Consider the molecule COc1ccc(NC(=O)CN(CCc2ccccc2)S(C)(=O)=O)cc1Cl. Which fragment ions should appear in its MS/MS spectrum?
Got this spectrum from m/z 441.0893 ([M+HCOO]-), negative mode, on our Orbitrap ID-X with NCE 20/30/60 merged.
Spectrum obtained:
<m_z>167.9852 198.0192 213.0426 291.0213 395.0834</m_z>
<abundance>66 42 25 100 25</abundance>
<assignment>"C7H3ClNO2-" "" "C9H10ClN2O2-" "C10H12ClN2O4S-" "C18H20ClN2O4S-"</assignment>
